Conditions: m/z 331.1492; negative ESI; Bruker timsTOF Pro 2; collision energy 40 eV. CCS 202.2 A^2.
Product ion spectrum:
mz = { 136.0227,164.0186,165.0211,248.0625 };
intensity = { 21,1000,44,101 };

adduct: [M-H]-
formula: C18H24N2O2S
smiles: Cc1cc(SC2CCCCC2)ccc1NC(=O)C1CCC(=O)N1
